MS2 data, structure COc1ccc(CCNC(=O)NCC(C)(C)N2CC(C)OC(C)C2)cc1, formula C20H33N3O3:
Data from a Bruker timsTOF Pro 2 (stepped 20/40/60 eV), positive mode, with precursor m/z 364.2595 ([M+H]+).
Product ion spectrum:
"mass/charge","INTENSITY [%]","Annotation"
"72.081","36","C4H10N+"
"77.039","3","C6H5+"
"79.054","5","C6H7+"
"98.096","9","C6H12N+"
"103.054","5","C8H7+"
"105.070","15","C8H9+"
"116.107","16","C6H14NO+"
"120.057","4",""
"135.081","69","C9H11O+"
"152.108","4","C9H14NO+"
"187.181","5","C10H23N2O+"
"213.160","9","C11H21N2O2+"
"249.160","47","C14H21N2O2+"
"364.260","100","C20H34N3O3+"
